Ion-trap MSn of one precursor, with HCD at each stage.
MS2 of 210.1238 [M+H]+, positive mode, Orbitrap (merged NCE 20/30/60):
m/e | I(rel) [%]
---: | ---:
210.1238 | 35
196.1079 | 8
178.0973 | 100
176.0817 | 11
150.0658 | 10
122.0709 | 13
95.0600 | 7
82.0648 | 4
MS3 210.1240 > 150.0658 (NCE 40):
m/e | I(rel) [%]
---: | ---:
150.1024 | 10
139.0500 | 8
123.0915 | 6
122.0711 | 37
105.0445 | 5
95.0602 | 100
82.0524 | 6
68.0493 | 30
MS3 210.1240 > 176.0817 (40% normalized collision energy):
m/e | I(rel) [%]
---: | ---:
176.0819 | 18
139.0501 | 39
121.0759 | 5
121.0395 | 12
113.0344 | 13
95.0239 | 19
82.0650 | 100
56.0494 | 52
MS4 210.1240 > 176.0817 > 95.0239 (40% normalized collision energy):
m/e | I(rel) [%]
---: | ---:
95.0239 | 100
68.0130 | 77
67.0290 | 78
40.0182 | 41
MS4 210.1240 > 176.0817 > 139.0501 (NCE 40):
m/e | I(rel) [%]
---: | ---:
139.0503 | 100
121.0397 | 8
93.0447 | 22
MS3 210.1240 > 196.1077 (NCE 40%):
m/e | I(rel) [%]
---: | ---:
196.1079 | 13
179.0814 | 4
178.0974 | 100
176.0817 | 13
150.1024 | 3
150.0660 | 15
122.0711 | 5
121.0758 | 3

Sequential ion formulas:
C10H16N3O2+ -(C3H8O)-> C7H8N3O+
C10H16N3O2+ -(CH6O)-> C9H10N3O+ -(C5H7N)-> C4H3N2O+
C10H16N3O2+ -(CH2)-> C9H14N3O2+
Formula: C10H15N3O2. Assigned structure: COC(=O)c1cnc(C2CCNCC2)[nH]1.
